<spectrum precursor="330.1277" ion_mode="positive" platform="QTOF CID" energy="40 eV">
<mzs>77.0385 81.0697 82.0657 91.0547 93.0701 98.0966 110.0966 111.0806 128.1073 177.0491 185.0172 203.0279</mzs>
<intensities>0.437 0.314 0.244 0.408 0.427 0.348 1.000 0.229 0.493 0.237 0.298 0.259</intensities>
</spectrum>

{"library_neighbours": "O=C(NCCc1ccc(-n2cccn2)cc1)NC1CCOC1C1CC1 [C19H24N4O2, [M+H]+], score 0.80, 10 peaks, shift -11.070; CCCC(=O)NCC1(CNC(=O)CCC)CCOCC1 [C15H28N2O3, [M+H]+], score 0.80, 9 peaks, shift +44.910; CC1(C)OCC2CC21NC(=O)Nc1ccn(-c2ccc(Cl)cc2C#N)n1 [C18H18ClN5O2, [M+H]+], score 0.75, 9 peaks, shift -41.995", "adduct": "[M+H]+", "formula": "C17H19N3O2S", "fragments": "128.1073 C7H14NO+, 110.0966 C7H12N+, 77.0385 C6H5+", "diagnostic_ions": "77.0385 = phenyl", "smiles": "C1(C2OCCC2NC(=O)Nc2csnc2-c2ccccc2)CC1"}
